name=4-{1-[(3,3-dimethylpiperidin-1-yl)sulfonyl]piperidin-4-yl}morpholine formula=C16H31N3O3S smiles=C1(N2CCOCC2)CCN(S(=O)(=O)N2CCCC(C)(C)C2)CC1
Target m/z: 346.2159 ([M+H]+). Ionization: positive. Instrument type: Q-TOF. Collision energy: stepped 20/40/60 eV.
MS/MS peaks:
strong (>30%): 233.096 346.216
medium (5-30%): 83.086 84.081 112.112 148.043 169.134 179.048 205.101 259.148
